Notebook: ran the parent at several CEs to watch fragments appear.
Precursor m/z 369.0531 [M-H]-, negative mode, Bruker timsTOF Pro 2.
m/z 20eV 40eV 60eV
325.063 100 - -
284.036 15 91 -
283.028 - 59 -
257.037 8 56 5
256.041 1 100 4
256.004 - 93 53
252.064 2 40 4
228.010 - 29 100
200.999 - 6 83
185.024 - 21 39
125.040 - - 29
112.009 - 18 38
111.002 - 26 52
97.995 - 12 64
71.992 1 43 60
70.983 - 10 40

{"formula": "C16H13F3N2O3S", "smiles": "OC(=O)c1csc(CNC(=O)C2(c3cccc(C(F)(F)F)c3)CC2)n1", "name": "2-[({1-[3-(trifluoromethyl)phenyl]cyclopropyl}formamido)methyl]-1,3-thiazole-4-carboxylic acid"}
